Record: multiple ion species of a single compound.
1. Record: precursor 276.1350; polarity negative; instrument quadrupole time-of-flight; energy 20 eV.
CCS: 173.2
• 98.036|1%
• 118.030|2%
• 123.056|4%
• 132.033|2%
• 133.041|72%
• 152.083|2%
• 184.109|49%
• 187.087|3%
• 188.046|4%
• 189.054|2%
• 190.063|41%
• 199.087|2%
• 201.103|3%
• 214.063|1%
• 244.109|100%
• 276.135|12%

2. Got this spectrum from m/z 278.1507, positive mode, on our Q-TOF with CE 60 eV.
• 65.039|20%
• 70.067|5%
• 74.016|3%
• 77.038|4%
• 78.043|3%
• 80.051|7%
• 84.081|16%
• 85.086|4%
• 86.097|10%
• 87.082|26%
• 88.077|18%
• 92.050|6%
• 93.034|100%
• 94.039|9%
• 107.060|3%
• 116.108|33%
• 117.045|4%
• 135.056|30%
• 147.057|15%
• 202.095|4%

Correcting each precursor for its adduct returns 277.1423 from 276.1350 as [M-H]-; 277.1434 from 278.1507 as [M+H]+.
FORMULA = C14H19N3O3
FRAGMENTS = from the [M+H]+ precursor, 135.056 C7H7N2O+; 116.108 C6H14NO+; 93.034 C6H5O+; 87.082 C5H11O+; 65.039 C5H5+
SMILES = CCC(COC)NCc1nc(-c2cccc(O)c2)no1
